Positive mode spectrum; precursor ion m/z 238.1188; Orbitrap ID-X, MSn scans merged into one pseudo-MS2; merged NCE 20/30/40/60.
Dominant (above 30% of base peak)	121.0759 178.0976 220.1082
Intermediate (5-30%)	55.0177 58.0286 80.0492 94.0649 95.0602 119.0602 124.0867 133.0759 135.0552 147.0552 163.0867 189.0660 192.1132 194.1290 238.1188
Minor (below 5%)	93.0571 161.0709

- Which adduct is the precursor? [M+H]+
- Possible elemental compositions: C11H15N3O3 (+0.8 ppm), C9H17F2N3S (+1.7 ppm), C8H16FN3O4 (-4.1 ppm), C6H16ClN7O (+4.4 ppm)
- Molecular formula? C11H15N3O3
- Connectivity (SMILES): CN1C(=O)CCC(C(=O)O)C1c1cnn(C)c1
